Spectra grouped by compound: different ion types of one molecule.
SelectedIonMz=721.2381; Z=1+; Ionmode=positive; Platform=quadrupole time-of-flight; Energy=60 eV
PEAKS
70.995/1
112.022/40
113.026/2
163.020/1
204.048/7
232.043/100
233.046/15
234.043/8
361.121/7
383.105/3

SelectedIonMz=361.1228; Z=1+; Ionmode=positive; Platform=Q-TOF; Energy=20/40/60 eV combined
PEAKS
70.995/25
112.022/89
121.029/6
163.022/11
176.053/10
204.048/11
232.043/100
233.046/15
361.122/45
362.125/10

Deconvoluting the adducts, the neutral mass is 360.1154 from 721.2381 as [2M+H]+; 360.1155 from 361.1228 as [M+H]+.
1. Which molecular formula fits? C18H20N2O4S
2. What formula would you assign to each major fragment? from the [2M+H]+ precursor, 232.043 C12H10NO2S+, 204.048 C11H10NOS+, 112.022 C5H6NS+
3. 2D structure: Cc1nc(COc2cccc(C(=O)N3CCCC(C(=O)O)C3)c2)cs1
